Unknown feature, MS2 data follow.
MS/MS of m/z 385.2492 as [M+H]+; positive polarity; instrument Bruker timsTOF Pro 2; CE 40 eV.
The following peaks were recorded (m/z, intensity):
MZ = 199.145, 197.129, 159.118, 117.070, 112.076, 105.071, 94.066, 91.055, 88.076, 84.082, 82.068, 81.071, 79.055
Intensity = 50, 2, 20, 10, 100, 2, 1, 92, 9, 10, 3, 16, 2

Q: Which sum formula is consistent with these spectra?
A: C23H32N2O3
Q: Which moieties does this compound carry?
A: amide, benzene ring, piperidine, morpholine
Q: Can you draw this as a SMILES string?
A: O=C(C1CCN(C(=O)C2CCC(c3ccccc3)CC2)CC1)N1CCOCC1
